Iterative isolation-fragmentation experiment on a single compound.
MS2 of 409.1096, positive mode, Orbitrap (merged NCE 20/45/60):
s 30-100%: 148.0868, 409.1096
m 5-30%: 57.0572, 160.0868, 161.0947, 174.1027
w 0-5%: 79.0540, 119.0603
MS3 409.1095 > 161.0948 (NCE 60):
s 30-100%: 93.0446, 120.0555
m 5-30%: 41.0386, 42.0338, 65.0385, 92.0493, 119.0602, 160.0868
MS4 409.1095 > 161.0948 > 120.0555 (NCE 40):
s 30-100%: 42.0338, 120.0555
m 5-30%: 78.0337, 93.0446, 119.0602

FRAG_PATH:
C18H22ClN4O3S+ -(C9H11ClNO3S)-> C9H11N3+ -(C3H5)-> C6H6N3+
Q: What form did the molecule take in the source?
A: [M+H]+
Q: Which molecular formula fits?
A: C18H21ClN4O3S
Q: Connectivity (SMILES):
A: COc1ccc(S(=O)(=O)N(C)C2CN(c3ccc(C4CC4)nn3)C2)cc1Cl
